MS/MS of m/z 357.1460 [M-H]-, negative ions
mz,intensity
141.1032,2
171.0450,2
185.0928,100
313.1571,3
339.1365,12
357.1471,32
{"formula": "C19H22N2O5", "groups": "carboxylic acid, amide, benzene ring, piperidine, furan", "smiles": "C(=O)(Cc1coc2cc(C)ccc12)N1CC(C(=O)NC)CCC1C(=O)O", "name": "(2S,5S)-1-[2-(6-methyl-1-benzofuran-3-yl)acetyl]-5-(methylcarbamoyl)piperidine-2-carboxylic acid", "instrument": "Bruker timsTOF Pro 2", "collision_energy": "20 eV", "ccs": "187.6"}
